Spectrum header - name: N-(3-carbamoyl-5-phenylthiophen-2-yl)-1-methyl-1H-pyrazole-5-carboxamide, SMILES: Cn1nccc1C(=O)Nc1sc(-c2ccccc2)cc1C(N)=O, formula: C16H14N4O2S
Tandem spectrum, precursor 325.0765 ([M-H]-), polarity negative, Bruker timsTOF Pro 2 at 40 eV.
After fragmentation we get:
> 81.046 ... 10%
> 140.050 ... 13%
> 157.012 ... 10%
> 173.030 ... 19%
> 174.038 ... 27%
> 200.018 ... 91%
> 282.071 ... 20%
> 307.067 ... 100%
Ion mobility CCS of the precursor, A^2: 176.6
